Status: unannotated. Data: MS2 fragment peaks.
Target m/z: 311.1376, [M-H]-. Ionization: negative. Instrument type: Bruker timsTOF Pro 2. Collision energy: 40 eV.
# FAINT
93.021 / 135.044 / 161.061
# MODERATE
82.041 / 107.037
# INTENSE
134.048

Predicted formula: C14H16N8O
Molecular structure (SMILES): CN1C(=O)CC(Nc2nccn3cnnc23)C1c1ccnn1C
What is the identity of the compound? (4R,5R)-1-methyl-5-(1-methyl-1H-pyrazol-5-yl)-4-({[1,2,4]triazolo[4,3-a]pyrazin-8-yl}amino)pyrrolidin-2-one
